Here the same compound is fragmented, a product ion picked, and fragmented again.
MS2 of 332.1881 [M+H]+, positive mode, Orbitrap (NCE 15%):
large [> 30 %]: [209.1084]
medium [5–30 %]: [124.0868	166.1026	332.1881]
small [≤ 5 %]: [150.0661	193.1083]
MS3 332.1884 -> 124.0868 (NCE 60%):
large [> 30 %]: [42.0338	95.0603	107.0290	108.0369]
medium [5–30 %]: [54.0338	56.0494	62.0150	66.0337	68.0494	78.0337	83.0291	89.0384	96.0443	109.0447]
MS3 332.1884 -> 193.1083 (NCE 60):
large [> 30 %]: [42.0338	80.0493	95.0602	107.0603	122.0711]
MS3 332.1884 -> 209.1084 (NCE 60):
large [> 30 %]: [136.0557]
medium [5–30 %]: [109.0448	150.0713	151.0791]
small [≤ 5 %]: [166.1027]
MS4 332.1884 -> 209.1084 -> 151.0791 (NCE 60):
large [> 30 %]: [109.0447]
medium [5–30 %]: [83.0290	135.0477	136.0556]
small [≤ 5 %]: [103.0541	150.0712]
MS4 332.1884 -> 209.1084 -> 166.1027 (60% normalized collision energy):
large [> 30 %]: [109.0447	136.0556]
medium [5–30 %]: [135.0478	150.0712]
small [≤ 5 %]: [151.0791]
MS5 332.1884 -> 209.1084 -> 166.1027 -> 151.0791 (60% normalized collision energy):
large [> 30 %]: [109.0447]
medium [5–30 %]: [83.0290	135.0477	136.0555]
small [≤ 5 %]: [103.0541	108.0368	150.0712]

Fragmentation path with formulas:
C17H23FN5O+ -(C11H13FN2O)-> C6H10N3+
C17H23FN5O+ -(C8H10FN)-> C9H13N4O+
C17H23FN5O+ -(C6H9N3)-> C11H14FN2O+ -(C2H4NO)-> C9H10FN+
C17H23FN5O+ -(C6H9N3)-> C11H14FN2O+ -(CHNO)-> C10H13FN+ -(CH3)-> C9H10FN+
{"formula": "C17H22FN5O", "smiles": "c1cc(F)cc(C(C)NC(=O)NCc2ccnc(C)n2)c1N(C)C"}
